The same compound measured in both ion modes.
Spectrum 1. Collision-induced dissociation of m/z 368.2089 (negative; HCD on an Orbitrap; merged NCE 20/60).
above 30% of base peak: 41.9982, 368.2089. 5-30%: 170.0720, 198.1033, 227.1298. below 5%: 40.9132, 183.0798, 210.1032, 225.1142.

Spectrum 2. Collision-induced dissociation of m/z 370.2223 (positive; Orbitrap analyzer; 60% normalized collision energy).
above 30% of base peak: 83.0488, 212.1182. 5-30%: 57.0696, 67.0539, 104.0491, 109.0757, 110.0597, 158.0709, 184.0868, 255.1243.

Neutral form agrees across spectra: 369.2162 from 368.2089 as [M-H]-; 369.2150 from 370.2223 as [M+H]+.
Q: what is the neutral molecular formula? C20H27N5O2. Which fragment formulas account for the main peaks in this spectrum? from the [M-H]- precursor, 227.1298 C13H15N4-; 198.1033 C12H12N3-; 183.0798 C11H9N3-; 170.0720 C10H8N3-; 41.9982 CNO-. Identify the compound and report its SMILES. CN(C(=O)N1CCC(c2nc(-c3ccccc3)n[nH]2)CC1)C1CCOCC1.
